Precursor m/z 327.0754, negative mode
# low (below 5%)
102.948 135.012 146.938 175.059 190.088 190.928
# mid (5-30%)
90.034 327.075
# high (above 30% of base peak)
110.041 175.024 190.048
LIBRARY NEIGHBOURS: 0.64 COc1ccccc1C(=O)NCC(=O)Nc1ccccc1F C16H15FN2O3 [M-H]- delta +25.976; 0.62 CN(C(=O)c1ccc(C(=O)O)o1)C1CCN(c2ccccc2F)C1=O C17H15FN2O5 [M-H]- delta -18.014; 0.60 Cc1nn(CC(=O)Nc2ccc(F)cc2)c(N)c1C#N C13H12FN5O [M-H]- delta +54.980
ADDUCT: [M-H]-
FORMULA: C15H12F4N2O2
FRAGMENTS: 190.048 C8H7F3NO-; 110.041 C6H5FN-; 90.034 C6H4N-
SMILES: C(=O)(Nc1ccccc1F)Nc1cc(C(F)(F)F)ccc1OC
INSTRUMENT: Orbitrap ID-X
COLLISION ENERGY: stepped or merged NCE 15/20/60
